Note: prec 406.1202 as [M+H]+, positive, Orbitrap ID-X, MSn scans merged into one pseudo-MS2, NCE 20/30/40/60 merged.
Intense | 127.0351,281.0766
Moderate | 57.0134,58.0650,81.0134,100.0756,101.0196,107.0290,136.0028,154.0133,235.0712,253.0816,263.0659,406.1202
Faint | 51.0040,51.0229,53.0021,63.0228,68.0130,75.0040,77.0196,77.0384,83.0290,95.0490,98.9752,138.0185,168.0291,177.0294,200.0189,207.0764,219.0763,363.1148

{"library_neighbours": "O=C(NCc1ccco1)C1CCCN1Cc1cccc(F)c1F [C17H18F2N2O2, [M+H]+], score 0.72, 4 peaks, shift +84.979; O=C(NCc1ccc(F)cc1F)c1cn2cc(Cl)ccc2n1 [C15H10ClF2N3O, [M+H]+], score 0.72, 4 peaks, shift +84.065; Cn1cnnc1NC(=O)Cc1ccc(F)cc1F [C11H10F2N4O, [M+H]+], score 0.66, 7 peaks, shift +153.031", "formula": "C19H17F2N3O5", "fragments": "263.0659 C12H11N2O5+, 136.0028 C6H2NO3+, 107.0290 C7H4F+", "rdbe": "12", "smiles": "CC1COC2Cn3cc(C(=O)NCc4ccc(F)cc4F)c(=O)c(O)c3C(=O)N12", "name": "Cabotegravir"}
